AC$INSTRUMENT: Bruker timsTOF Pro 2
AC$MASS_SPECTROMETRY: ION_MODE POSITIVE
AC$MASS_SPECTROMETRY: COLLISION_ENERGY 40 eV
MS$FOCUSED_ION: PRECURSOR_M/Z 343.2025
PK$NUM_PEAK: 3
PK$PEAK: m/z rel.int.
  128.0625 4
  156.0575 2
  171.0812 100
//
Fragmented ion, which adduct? [M+H]+. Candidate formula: C20H26N2O3. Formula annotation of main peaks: 171.0812 C12H11O+; 128.0625 C10H8+. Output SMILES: c1cc2cc(OC)ccc2cc1CN1CCCC(O)(CC(=O)NC)C1.
